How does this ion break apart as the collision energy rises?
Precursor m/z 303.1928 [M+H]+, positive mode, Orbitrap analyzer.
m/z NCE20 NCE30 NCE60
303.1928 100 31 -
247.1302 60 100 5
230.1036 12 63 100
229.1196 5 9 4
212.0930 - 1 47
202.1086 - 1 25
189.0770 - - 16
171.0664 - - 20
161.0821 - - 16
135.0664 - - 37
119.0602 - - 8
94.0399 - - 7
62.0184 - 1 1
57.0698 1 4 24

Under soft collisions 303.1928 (C15H23N6O+) leads; under hard collisions 230.1036 (C11H12N5O+) leads.
FORMULA: C15H22N6O
SMILES: Cc1nnc2c(N3CCC(C(=O)NC(C)(C)C)C3)nccn12
